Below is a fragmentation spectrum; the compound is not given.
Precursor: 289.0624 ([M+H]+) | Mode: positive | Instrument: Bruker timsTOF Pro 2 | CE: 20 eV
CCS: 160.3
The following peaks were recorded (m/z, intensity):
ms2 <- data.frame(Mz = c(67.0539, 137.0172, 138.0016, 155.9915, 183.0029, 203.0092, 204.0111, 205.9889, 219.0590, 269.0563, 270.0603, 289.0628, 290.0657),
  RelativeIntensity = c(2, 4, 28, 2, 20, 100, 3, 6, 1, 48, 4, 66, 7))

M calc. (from [M+H]+): 289.0624 - 1.0073 = 288.0551 Da
A 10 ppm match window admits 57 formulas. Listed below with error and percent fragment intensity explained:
C6H11ClF2N6O3 +0.7 ppm, 95%
C12H11F3N2OS +2.4 ppm, 97%
C9H9F5N2O3 +6.2 ppm, 95%
Although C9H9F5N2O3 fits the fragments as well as C12H11F3N2OS does, the formula is C12H11F3N2OS (+2.4 ppm, RDBE 7).
Product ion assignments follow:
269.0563 C12H11F2N2OS+, loss of hydrogen fluoride (FH)
205.9889 C7H3F3NOS+, loss of C5H9N
203.0092 C7H5F2N2OS+, loss of C5H7F
183.0029 C7H4FN2OS+, loss of C5H8F2
138.0016 C6H4NOS+, loss of C6H8F3N
Annotation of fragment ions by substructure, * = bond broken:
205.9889 *C(=O)c1cccnc1SC(F)(F)F
138.0016 *Sc1ncccc1C(*)=O
ID: O=C(NC1CC=CC1)c1cccnc1SC(F)(F)F  FORMULA: C12H11F3N2OS
